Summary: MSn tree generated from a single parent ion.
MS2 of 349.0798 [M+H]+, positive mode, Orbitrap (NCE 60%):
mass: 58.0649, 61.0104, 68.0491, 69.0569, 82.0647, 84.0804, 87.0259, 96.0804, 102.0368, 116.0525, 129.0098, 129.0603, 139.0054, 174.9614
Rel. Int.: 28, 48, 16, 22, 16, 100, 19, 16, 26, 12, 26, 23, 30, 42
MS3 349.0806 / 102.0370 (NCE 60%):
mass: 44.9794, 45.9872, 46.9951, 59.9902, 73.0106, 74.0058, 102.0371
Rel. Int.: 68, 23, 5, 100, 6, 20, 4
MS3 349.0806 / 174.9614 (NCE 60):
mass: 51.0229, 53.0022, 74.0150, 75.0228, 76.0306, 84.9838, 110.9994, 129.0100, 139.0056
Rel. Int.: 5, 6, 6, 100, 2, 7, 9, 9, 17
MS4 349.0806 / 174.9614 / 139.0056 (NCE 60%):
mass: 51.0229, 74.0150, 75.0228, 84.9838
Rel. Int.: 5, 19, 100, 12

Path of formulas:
C14H22ClN2O2S2+, minus C10H14ClNO2S gives C4H8NS+
C14H22ClN2O2S2+, minus C8H18N2S gives C6H4ClO2S+
Molecular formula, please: C14H21ClN2O2S2. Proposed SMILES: CN(C)CC1CSCCCN1S(=O)(=O)c1cccc(Cl)c1.
